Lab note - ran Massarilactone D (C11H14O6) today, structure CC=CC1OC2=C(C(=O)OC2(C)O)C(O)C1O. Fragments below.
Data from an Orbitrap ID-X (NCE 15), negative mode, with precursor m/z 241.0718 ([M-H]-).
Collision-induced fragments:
strong (>30%): 113.024
medium (5-30%): 69.034 83.050 85.029 99.045 127.040 157.014 161.060 241.071
weak (<5%): 97.029 179.071 197.081
